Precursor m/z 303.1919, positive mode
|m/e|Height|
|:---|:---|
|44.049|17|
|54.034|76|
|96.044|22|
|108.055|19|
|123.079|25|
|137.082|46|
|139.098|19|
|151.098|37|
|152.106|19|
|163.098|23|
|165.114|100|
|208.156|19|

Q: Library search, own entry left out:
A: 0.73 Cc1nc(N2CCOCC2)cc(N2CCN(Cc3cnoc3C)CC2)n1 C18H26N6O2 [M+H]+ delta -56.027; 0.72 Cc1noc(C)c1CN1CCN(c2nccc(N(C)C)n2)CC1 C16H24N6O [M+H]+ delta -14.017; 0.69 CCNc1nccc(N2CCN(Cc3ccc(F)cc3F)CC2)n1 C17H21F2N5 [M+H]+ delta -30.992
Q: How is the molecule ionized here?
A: [M+H]+
Q: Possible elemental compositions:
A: C20H24F2 (+0.1 ppm), C15H30N2S2 (-1.4 ppm), C15H22N6O (-2.9 ppm); 8 CHNOPSFCl formulas within 5 ppm
Q: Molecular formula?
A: C15H22N6O
Q: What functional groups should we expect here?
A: tertiary amine, piperazine, pyrimidine
Q: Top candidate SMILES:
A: CCNc1nccc(N2CCN(Cc3cnoc3C)CC2)n1
Q: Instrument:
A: Orbitrap ID-X
Q: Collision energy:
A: NCE 60
